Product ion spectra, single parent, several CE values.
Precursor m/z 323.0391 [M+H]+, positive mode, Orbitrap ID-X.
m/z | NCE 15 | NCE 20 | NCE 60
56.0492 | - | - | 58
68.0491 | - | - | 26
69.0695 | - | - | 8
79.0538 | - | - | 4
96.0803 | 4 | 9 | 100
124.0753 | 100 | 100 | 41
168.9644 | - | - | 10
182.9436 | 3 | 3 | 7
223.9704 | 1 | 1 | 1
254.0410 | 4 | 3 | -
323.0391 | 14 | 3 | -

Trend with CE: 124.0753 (C7H10NO+) dominant early, 96.0803 (C6H10N+) dominant late.
Which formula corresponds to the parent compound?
C14H15BrN2O2
Give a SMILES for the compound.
O=C(NC1CC(=O)N(C2CC2)C1)c1ccc(Br)cc1
Identified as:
4-bromo-N-(1-cyclopropyl-5-oxopyrrolidin-3-yl)benzamide
